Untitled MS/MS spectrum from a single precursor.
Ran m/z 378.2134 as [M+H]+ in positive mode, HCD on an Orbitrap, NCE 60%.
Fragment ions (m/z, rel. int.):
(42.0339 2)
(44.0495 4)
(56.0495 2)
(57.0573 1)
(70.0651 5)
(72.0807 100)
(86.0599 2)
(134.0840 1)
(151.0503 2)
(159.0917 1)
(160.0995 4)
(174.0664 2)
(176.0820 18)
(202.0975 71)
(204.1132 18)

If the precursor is [M+H]+, then M = 378.2134 - 1.0073 = 377.2061 Da.
Entry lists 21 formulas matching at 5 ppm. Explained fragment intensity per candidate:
C18H27N5O4 -0.5 ppm, 100%
C10H29ClFN9O3 -1.2 ppm, 76%
C12H28N9O3P +2.3 ppm, 53%
C19H23N9 -4.0 ppm, 52%
C17H30F2N3O2P +4.6 ppm, 53%
On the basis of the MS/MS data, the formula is C18H27N5O4 (-0.5 ppm; 8 rings and double bonds).
Peak-by-peak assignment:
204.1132 C11H14N3O+, loss of C7H14N2O3
202.0975 C11H12N3O+, loss of C7H16N2O3
176.0820 C9H10N3O+, loss of C9H18N2O3
160.0995 C10H12N2+, loss of C8H16N3O4
72.0807 C4H10N+, loss of C14H18N4O4
70.0651 C4H8N+, loss of C14H20N4O4
44.0495 C2H6N+, loss of C16H22N4O4
Structure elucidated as COC(=O)C1CN(C(=O)NCc2ccnc(N3CCN(C)CC3)c2)CCO1; its formula is C18H27N5O4.
